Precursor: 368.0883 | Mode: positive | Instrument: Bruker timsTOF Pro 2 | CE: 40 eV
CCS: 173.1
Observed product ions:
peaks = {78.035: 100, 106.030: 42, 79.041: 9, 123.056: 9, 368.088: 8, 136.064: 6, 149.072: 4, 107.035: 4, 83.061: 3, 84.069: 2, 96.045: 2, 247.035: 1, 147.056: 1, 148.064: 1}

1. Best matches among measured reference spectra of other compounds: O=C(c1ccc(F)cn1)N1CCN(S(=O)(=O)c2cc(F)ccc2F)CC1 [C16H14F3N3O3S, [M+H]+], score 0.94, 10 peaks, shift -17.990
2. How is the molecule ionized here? [M+H]+
3. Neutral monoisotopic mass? 367.0802
4. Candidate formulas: C16H15F2N3O3S (+2.2 ppm), C18H16ClF2NO3 (+6.4 ppm), C10H20ClF2N3O5S (+8.2 ppm); 136 CHNOPSFCl formulas within 10 ppm
5. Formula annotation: C16H15F2N3O3S
6. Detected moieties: amide; sulfonamide; benzene ring; pyridine; piperazine; aryl fluoride
7. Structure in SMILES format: O=C(c1ccccn1)N1CCN(S(=O)(=O)c2c(F)cccc2F)CC1
